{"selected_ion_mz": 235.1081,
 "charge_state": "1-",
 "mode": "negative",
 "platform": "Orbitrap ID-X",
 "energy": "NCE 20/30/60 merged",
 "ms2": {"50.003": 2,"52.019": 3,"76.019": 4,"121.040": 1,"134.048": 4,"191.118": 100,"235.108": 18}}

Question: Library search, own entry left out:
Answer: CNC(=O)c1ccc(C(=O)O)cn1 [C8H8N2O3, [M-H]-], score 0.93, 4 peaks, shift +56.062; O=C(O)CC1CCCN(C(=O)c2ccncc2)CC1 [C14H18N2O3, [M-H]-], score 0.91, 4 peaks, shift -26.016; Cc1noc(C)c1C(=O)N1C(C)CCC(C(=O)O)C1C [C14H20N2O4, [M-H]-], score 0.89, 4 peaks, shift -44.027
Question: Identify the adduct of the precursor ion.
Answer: [M-H]-
Question: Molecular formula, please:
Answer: C12H16N2O3
Question: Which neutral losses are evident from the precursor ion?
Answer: CO2 (carbon dioxide) to 191.118
Question: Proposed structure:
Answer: CC(C)(C)CNC(=O)c1ccc(C(=O)O)cn1
